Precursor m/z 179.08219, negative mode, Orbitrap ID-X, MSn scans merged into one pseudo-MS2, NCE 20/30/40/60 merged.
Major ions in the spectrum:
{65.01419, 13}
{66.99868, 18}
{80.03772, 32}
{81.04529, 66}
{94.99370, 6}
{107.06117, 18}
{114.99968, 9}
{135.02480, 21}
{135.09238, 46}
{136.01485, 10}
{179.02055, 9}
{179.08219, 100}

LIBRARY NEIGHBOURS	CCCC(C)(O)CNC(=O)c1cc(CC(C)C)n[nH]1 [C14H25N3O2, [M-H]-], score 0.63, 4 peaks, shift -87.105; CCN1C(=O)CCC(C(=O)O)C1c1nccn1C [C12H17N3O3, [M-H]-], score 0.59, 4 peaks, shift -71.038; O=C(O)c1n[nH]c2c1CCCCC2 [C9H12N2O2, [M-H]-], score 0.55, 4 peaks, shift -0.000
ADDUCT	[M-H]-
NEUTRAL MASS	180.0899
FORMULA	C9H12N2O2
NEUTRAL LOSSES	CO2 (carbon dioxide) to 135.09238
GROUPS	carboxylic acid, imidazole
SMILES	O=C(O)CC1CCn2cncc2C1
